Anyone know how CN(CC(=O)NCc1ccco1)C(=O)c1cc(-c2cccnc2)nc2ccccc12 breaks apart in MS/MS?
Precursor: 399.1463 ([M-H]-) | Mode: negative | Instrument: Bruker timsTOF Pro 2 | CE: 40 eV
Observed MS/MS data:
>30% at m/z 178.0386 205.0778.
5-30% at m/z 97.0050 204.0697 261.0901.
<5% at m/z 138.0558 193.0626 217.0754 219.0929 259.0749 274.0980.
